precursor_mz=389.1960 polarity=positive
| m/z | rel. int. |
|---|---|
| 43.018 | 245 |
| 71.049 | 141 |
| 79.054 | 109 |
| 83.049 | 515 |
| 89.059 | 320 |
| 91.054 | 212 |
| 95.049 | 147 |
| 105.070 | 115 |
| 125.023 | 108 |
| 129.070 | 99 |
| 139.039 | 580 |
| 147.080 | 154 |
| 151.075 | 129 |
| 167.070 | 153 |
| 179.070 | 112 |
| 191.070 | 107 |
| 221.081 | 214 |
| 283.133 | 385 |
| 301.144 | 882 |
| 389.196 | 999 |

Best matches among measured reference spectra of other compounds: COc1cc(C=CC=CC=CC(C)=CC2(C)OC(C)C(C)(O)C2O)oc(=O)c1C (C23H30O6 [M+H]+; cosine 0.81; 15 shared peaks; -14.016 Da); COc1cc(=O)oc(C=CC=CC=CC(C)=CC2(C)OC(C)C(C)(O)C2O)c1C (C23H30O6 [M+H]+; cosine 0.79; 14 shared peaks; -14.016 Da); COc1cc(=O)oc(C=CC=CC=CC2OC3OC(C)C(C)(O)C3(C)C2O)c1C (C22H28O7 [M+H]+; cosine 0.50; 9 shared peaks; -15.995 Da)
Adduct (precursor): [M+H]+
Formulas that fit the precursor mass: C13H30FN4O6P (+0.1 ppm), C22H28O6 (+0.3 ppm), C15H34ClFN4S2 (-2.6 ppm), C23H29FO2S (+3.8 ppm); 44 CHNOPSFCl formulas within 5 ppm
Write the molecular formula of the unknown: C22H28O6
Compound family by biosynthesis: Polyketides; Linear polyketides; Linear polyenes
Substance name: 7-desmethylcitreoviridin
Tentative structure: C1(O)C(C)(C=CC=CC=CC=Cc2oc(=O)cc(OC)c2C)OC(C)C1(C)O
What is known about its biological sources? Aspergillus terreus
MS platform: Orbitrap ID-X
Collision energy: NCE 20/30/60 merged
